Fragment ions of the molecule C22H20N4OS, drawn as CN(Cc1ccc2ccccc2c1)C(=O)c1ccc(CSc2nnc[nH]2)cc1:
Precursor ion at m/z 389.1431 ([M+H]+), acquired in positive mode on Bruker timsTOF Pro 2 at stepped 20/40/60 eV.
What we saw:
```text
141.070 ... 100 (C11H9+)
91.055 ... 37 (C7H7+)
170.097 ... 16 (C12H12N+)
288.139 ... 16 (C20H18NO+)
389.143 ... 12 (C22H21N4OS+)
115.055 ... 9
231.117 ... 7
260.143 ... 7 (C19H18N+)
```
